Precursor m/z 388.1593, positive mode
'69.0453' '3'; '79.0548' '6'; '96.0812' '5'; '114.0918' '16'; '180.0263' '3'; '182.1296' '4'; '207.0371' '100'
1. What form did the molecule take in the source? [M+H]+
2. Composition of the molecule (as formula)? C19H19F2N5O2
3. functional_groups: amide, alcohol, benzene ring, pyrazole, aryl fluoride
4. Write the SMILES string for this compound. O=C(NC1CC(Cn2cccn2)CC1O)c1c[nH]nc1-c1c(F)cccc1F
5. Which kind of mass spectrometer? Bruker timsTOF Pro 2
6. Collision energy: 40 eV
7. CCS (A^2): 186.7
